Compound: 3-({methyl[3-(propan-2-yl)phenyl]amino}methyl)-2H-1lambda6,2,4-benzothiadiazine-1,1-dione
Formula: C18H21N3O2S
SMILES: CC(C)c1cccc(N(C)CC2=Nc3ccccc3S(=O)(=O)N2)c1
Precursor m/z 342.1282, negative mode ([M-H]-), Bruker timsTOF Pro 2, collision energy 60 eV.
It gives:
107.038 63
117.045 121
122.006 81
130.053 787
150.002 76
165.996 68
194.015 999
326.097 219
